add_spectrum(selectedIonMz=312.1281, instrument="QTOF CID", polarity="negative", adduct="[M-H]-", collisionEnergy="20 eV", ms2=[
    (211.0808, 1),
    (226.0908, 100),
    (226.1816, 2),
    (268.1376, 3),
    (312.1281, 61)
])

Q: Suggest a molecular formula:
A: C15H23NO4S
Q: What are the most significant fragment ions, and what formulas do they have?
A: 226.0908 C11H16NO2S-
Q: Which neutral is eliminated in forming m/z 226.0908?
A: C4H6O2
Q: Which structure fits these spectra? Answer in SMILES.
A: c1(S(=O)(=O)NCCCC(=O)O)cc(C(C)(C)C)ccc1C
Q: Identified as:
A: 4-(5-tert-butyl-2-methylbenzenesulfonamido)butanoic acid
